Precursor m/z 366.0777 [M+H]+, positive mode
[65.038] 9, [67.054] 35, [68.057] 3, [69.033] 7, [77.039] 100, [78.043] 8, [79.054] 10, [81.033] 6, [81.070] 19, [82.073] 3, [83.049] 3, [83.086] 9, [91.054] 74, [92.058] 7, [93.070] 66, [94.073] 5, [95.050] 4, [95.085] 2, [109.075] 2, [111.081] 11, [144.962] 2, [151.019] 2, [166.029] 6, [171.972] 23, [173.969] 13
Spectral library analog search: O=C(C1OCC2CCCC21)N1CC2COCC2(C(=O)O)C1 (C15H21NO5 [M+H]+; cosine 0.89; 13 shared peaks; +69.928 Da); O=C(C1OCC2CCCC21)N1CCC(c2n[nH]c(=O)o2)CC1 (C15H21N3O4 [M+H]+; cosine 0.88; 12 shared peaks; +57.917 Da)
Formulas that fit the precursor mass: C13H18ClFN3O4P (-0.9 ppm), C17H17Cl2N3O2 (+1.8 ppm), C10H13F2N7O4S (-3.7 ppm); 129 CHNOPSFCl formulas within 10 ppm
Which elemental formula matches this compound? C17H17Cl2N3O2
MS2 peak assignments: 93.070 C7H9+; 91.054 C7H7+; 77.039 C6H5+
Substructure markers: 77.039 = phenyl
Structural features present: amide; benzene ring; pyrazole; aryl chloride
Structural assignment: CC1(C(=O)Nc2cnn(-c3ccc(Cl)cc3Cl)c2)CC2CCC1O2
Which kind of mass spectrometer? Bruker timsTOF Pro 2
CE: 60 eV
Collision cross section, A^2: 191.2
